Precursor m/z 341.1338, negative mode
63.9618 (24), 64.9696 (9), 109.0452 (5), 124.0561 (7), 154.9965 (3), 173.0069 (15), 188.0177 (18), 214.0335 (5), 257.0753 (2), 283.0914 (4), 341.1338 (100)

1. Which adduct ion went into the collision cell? [M-H]-
2. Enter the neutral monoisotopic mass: 342.1413
3. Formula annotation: C16H23FN2O3S
4. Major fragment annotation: 109.0452 C7H6F-, 64.9696 HO2S-, 63.9618 O2S-
5. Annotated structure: Cc1cc(F)ccc1S(=O)(=O)NC1CCN(C2CCOCC2)C1
6. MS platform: Orbitrap ID-X
7. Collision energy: merged NCE 20/60
